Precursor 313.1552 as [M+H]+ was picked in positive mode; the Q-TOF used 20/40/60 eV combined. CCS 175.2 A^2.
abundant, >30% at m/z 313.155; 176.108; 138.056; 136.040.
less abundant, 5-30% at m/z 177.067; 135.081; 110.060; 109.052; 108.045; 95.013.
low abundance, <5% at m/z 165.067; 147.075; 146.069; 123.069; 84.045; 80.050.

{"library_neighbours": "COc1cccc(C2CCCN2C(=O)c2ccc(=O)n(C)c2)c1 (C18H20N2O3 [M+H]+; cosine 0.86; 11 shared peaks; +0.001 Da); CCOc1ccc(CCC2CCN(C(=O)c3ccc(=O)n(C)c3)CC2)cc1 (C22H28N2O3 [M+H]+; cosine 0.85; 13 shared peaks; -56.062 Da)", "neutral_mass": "312.1474", "formula": "C18H20N2O3", "fragments": "177.067 C9H9N2O2+, 176.108 C11H14NO+, 138.056 C7H8NO2+, 136.040 C7H6NO2+, 135.081 C9H11O+, 110.060 C6H8NO+, 109.052 C6H7NO+, 108.045 C6H6NO+", "rdbe": "10", "groups": "amide, methoxy, benzene ring, pyridine", "name": "5-(7-methoxy-2,3,4,5-tetrahydro-1H-2-benzazepine-2-carbonyl)-1-methyl-1,2-dihydropyridin-2-one", "smiles": "COc1ccc2c(c1)CCCN(C(=O)c1ccc(=O)n(C)c1)C2"}
